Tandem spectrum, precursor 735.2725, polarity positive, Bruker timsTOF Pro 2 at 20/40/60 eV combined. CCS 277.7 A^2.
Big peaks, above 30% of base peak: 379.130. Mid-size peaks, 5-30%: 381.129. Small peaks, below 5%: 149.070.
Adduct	[2M+Na]+
Neutral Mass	356.1406
Formula	C16H24N2O5S
Precursor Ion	C32H48N4NaO10S2+
Fragments	149.070 C6H10N2NaO+
Groups	amide; methoxy; sulfonamide; benzene ring; pyrrolidine
Smiles	CCOc1cccc(S(=O)(=O)N2CCCC2(COC)C(=O)NC)c1
